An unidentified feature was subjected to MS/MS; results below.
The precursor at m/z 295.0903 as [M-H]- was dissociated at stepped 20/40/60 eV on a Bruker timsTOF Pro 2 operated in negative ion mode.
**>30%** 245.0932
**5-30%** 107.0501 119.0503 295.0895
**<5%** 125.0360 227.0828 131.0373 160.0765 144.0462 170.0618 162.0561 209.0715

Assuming [M-H]-, subtracting the adduct gives 295.0903 + 1.0073 = 296.0976 Da for the neutral.
Accurate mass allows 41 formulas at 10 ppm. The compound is C14H14F2N2O3 (+1.1 ppm, 8 rings plus double bonds).
Given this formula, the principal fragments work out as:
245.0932 C13H13N2O3-, loss of CF2
227.0828 C13H11N2O2-, loss of CH2F2O
125.0360 C5H5N2O2-, loss of C9H8F2O
119.0503 C8H7O-, loss of C6H6F2N2O2
107.0501 C7H7O-, loss of C7H6F2N2O2
Proposed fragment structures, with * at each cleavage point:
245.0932 *Oc1ccccc1CCNC(=O)c1cc(C)no1
227.0828 *c1ccccc1CCNC(=O)c1cc(C)no1
125.0360 *NC(=O)c1cc(C)no1
119.0503 *CCc1ccccc1O*
What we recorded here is N-{2-[2-(difluoromethoxy)phenyl]ethyl}-3-methyl-1,2-oxazole-5-carboxamide, with formula C14H14F2N2O3 and SMILES Cc1cc(C(=O)NCCc2ccccc2OC(F)F)on1.
